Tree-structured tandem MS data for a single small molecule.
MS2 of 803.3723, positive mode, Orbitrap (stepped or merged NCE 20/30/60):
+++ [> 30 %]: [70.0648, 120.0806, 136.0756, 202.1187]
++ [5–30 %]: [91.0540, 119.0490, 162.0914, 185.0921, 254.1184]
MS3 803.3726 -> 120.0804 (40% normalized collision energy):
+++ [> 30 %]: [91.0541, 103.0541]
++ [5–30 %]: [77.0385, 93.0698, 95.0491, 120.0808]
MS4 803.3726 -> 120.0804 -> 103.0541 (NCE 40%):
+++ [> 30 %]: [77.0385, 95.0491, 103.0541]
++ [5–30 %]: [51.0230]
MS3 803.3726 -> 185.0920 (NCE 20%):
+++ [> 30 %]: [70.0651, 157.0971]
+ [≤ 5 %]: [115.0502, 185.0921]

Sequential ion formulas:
C40H51N8O10+ -(C32H41N7O10)-> C8H10N+ -(H3N)-> C8H7+
C40H51N8O10+ -(C32H38N6O7)-> C8H13N2O3+
Adduct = [M+H]+
Formula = C40H50N8O10
Name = Dermorphin
Smiles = CC(NC(=O)C(N)Cc1ccc(O)cc1)C(=O)NC(Cc1ccccc1)C(=O)NCC(=O)NC(Cc1ccc(O)cc1)C(=O)N1CCCC1C(=O)NC(CO)C(N)=O
